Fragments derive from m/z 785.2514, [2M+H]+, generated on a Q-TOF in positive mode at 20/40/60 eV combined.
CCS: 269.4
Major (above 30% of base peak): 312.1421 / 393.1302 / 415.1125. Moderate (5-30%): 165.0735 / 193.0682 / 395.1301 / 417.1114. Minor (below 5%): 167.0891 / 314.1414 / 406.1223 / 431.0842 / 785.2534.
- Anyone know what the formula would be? C19H24N2O3S2
- Which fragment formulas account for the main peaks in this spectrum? 393.1302 C19H25N2O3S2+; 312.1421 C19H22NOS+; 193.0682 C11H13OS+; 167.0891 C10H15S+; 165.0735 C10H13S+
- Candidate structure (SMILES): NS(=O)(=O)Cc1ccc(CNC(=O)c2cc3c(s2)CCCCCC3)cc1
